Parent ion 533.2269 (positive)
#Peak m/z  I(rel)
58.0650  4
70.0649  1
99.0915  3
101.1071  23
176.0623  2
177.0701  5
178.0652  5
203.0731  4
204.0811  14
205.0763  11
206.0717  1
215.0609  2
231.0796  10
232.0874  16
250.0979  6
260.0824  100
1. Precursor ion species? [M+H]+
2. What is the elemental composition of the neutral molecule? C29H27F3N6O
3. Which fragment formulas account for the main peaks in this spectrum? 260.0824 C16H10N3O+; 232.0874 C15H10N3+; 101.1071 C5H13N2+; 58.0650 C3H8N+
4. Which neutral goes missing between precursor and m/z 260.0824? C13H18F3N3
5. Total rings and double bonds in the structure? 18
6. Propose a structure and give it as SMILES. FC(F)(F)c1cc(NC(=O)c2ccc(C)c(C#Cc3cnc4[nH]ncc4c3)c2)ccc1CN1CCN(C)CC1
7. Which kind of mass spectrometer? Orbitrap ID-X
8. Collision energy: NCE 60%
